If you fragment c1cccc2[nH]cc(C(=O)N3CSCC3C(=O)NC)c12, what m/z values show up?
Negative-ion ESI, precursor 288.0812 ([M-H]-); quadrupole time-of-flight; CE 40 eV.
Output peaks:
85.041=0.029 "C3H5N2O-"|99.057=1.000 "C4H7N2O-"|111.057=0.051 "C5H7N2O-"|116.051=0.974 "C8H6N-"|125.036=0.137 "C5H5N2O2-"|141.048=0.042|145.045=0.051 "C5H9N2OS-"
Collision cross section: 166.7
